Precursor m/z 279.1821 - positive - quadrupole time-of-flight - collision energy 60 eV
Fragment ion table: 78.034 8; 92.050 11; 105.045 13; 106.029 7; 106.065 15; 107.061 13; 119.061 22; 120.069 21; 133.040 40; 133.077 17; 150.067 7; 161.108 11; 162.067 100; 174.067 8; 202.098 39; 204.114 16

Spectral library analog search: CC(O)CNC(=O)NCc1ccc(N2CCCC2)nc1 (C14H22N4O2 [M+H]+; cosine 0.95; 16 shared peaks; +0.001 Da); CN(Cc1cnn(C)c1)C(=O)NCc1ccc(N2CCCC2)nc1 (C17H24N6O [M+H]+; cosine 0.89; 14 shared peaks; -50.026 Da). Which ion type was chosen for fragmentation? [M+H]+. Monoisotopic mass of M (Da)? 278.1743. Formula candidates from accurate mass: C14H22N4O2 (+2.0 ppm), C14H30OS2 (+3.7 ppm), C12H27N2O3P (-4.0 ppm), C13H27ClN2O2 (-4.6 ppm), C9H23ClN8 (+5.0 ppm); 7 CHNOPSFCl formulas within 10 ppm. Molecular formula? C14H22N4O2. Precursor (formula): C14H23N4O2+. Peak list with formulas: 202.098 C11H12N3O+; 162.067 C8H8N3O+; 133.040 C7H5N2O+. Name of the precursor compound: 3-(1-hydroxypropan-2-yl)-1-{[6-(pyrrolidin-1-yl)pyridin-3-yl]methyl}urea. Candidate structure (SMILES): CC(CO)NC(=O)NCc1ccc(N2CCCC2)nc1.
